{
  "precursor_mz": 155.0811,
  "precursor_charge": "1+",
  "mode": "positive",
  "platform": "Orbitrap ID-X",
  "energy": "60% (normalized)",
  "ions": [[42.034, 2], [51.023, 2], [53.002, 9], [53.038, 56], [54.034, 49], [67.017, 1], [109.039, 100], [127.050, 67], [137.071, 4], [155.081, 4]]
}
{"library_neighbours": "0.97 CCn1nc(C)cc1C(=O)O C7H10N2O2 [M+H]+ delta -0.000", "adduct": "[M+H]+", "formula": "C7H10N2O2", "smiles": "n1c(C(=O)O)cc(C)n1CC", "name": "1-ethyl-5-methyl-1H-pyrazole-3-carboxylic acid"}
